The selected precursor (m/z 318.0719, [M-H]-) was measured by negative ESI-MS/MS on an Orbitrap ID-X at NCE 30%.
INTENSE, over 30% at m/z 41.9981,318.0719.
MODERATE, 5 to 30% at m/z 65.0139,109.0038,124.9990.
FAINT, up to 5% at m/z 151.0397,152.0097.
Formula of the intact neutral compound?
C14H13N3O6
SMILES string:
COc1ccc(C=Cc2[nH]c(=O)[nH]c(=O)c2[N+](=O)[O-])cc1OC
Identified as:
S.pombe lumazine synthase-IN-1
